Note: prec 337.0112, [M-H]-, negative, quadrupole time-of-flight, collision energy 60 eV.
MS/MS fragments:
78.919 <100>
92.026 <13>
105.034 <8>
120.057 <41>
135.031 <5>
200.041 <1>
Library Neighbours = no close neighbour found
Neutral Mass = 338.0179
Formula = C13H12BrFN4O
Fragments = 135.031 C5H3N4O-; 120.057 C6H6N3-; 105.034 C7H5O-; 92.026 C4H2N3-; 78.919 Br-
Diagnostic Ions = 78.919 = bromide
Smiles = O=C(NC1(c2nnc[nH]2)CCC1)c1ccc(F)cc1Br
